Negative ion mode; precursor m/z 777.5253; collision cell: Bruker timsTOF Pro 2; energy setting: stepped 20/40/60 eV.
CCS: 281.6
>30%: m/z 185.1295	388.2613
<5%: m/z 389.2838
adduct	[2M-H]-
formula	C22H35N3O3
fragments	388.2613 C22H34N3O3-; 185.1295 C9H17N2O2-
smiles	c1ccc(C(NC(=O)N2CCCC(N(C)CC(=O)O)CC2)C(C)(C)C)c(C)c1
